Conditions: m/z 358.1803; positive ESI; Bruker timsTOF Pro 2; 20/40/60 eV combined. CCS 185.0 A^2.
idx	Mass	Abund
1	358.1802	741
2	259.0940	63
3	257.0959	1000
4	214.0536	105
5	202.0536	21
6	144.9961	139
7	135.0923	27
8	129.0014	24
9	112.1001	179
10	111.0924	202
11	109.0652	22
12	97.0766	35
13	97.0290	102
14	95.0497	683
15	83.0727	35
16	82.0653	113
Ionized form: [M+H]+
Determine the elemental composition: C16H27N3O4S
Assigned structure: c1(S(=O)(=O)N2CCCN(CC(=O)N(CC)CC)CC2)ccc(C)o1
